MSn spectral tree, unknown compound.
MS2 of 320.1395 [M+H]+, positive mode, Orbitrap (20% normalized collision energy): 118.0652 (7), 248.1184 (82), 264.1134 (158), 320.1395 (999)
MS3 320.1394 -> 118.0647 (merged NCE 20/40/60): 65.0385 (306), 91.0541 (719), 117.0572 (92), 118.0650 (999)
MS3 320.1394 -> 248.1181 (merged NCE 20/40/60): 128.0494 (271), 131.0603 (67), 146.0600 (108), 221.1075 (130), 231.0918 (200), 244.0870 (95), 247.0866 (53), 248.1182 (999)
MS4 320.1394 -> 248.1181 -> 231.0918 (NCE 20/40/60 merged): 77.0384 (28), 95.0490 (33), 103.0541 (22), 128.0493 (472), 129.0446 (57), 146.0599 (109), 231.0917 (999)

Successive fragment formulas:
C19H18N3O2+ -(C11H10N2O2)-> C8H8N+
C19H18N3O2+ -(C3H4O2)-> C16H14N3+ -(H3N)-> C16H11N2+
1. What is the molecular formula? C19H17N3O2
2. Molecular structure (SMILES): CCOC(=O)c1nc(N2CCc3ccccc32)c2ccccc2n1
3. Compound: ethyl 4-(2,3-dihydro-1H-indol-1-yl)quinazoline-2-carboxylate
